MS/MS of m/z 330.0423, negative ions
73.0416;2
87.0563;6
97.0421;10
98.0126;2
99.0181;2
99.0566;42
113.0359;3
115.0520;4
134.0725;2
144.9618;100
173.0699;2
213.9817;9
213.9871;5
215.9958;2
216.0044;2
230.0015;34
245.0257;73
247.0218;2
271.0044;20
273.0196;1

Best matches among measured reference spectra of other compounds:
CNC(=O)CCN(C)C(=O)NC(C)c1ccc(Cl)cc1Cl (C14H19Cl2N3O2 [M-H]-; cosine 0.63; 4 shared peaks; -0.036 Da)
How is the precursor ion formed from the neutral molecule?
[M-H]-
Formula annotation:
C13H15Cl2N3O3
Can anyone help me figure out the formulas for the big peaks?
271.0044 C11H9Cl2N2O2-, 245.0257 C10H11Cl2N2O-, 144.9618 C6H3Cl2-, 99.0566 C4H7N2O-, 97.0421 C4H5N2O-
What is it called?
N'-({[1-(3,4-dichlorophenyl)ethyl]carbamoyl}methyl)-N-methylethanediamide
Deduced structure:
CNC(=O)C(=O)NCC(=O)NC(C)c1ccc(Cl)c(Cl)c1
MS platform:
Bruker timsTOF Pro 2
Energy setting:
40 eV
Collision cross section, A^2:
179.1
